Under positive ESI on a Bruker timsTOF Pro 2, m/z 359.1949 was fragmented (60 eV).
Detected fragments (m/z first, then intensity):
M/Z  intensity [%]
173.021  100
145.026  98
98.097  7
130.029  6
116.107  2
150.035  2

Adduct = [M+H]+
Neutral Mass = 358.1868
Formula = C18H25F3N2O2
Rdbe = 6
Groups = amide, tertiary amine, benzene ring, morpholine, trifluoromethyl
Smiles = FC(F)(F)c1ccccc1C(=O)NCC(C)(C)N1CC(C)OC(C)C1
Name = N-[2-(2,6-dimethylmorpholin-4-yl)-2-methylpropyl]-2-(trifluoromethyl)benzamide
